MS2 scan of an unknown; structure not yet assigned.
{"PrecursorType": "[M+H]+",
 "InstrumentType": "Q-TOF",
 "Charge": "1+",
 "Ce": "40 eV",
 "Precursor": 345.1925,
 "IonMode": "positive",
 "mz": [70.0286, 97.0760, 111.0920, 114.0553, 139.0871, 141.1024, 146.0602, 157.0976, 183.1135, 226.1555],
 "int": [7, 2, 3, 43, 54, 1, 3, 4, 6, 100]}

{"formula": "C18H24N4O3", "smiles": "CC(c1nc2ccccc2o1)N1CCN(C(=O)N2CCOCC2)CC1"}
